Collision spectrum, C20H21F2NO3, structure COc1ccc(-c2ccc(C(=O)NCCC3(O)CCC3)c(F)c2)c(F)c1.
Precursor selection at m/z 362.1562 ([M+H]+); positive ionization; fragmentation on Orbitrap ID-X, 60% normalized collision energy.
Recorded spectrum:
247.057:100[C14H9F2O2+] 204.038:21[C12H6F2O+] 79.054:13[C6H7+] 219.062:13[C13H9F2O+] 81.070:11[C6H9+] 232.034:6[C13H6F2O2+] 188.043:5[C12H6F2+] 176.043:5[C11H6F2+] 186.048:3[C12H7FO+] 53.039:3[C4H5+] 189.051:3[C12H7F2+] 206.054:2[C12H8F2O+]
